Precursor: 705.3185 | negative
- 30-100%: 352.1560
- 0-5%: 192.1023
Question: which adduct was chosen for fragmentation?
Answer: [2M-H]-
Question: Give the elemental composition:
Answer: C21H23NO4
Question: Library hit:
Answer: 3-[(3,4-dihydro-2H-1-benzopyran-4-yl)formamido]-2-[(3-methylphenyl)methyl]propanoic acid
Question: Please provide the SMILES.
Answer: Cc1cccc(CC(CNC(=O)C2CCOc3ccccc32)C(=O)O)c1
Question: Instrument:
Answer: Bruker timsTOF Pro 2
Question: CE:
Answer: 20 eV
Question: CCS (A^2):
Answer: 267.0
